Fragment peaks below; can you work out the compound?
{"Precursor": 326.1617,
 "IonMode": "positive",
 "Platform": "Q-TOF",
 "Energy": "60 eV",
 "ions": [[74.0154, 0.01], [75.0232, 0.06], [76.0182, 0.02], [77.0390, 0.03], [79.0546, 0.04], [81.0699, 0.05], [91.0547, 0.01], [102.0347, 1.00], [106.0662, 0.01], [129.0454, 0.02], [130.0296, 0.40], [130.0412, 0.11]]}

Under [M+H]+, neutral M equals 326.1617 - 1.0073 = 325.1544 Da.
31 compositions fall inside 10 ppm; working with C17H19N5O2 (+1.7 ppm; RDBE 11).
Interpreting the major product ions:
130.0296 C8H4NO+, loss of C9H16N4O
102.0347 C7H4N+, loss of C10H16N4O2
81.0699 C6H9+, loss of C11H11N5O2
79.0546 C6H7+, loss of C11H13N5O2
75.0232 C6H3+, loss of C11H17N5O2
Substructures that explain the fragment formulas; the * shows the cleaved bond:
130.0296 *C(=O)c1cccc(C#N)c1
102.0347 *c1cccc(C#N)c1
81.0699 *C1CCCCC1*
75.0232 *c1cccc(*)c1
This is 3-cyano-N-[(1S,2R)-2-[4-(hydroxymethyl)-1H-1,2,3-triazol-1-yl]cyclohexyl]benzamide (C17H19N5O2): N#Cc1cccc(C(=O)NC2CCCCC2n2cc(CO)nn2)c1
